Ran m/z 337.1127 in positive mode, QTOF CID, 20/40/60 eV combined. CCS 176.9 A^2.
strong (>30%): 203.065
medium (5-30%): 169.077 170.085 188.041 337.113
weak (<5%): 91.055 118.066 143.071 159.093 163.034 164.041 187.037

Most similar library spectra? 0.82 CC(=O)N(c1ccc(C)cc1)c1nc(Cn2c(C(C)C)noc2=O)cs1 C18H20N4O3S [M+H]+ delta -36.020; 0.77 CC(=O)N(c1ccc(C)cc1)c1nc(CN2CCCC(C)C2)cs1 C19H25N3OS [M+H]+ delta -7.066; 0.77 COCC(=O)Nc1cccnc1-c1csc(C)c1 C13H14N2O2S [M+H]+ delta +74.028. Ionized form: [M+H]+. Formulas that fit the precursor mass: C13H20O10 (-0.7 ppm), C18H16N4OS (+2.8 ppm), C12H16ClF3N6 (-6.8 ppm), C15H20N4OS2 (-7.2 ppm), C9H15F2N8O2P (+9.1 ppm); 83 CHNOPSFCl formulas within 10 ppm. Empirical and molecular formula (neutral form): C18H16N4OS. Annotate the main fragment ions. 203.065 C11H11N2S+; 188.041 C10H8N2S+. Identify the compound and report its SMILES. Cc1ccccc1Nc1nc(Cn2ccc(C)c(C#N)c2=O)cs1.
